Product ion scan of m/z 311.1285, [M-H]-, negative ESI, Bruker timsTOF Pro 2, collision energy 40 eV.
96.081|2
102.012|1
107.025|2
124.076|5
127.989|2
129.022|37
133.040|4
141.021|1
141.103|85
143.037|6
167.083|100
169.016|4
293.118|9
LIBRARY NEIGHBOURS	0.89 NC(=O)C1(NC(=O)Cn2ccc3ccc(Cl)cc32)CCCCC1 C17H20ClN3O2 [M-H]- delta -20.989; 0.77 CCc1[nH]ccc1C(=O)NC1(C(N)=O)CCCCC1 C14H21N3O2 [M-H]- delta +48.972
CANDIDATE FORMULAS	C14H21ClN4O2 (+1.5 ppm), C13H29O2PS2 (+3.6 ppm), C16H21FO5 (-4.9 ppm), C12H17F5N4 (-5.0 ppm), C13H22F2O6 (-8.5 ppm); 39 CHNOPSFCl formulas within 10 ppm
FORMULA	C14H21ClN4O2
FRAGMENTS	293.118 C14H18ClN4O-; 167.083 C8H11N2O2-; 143.037 C6H8ClN2-; 141.103 C7H13N2O-; 129.022 C5H6ClN2-
NEUTRAL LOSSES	H2O (water) to 293.118
SMILES	Cc1nn(CC(=O)NC2(C(N)=O)CCCCC2)c(C)c1Cl
NAME	1-[2-(4-chloro-3,5-dimethyl-1H-pyrazol-1-yl)acetamido]cyclohexane-1-carboxamide
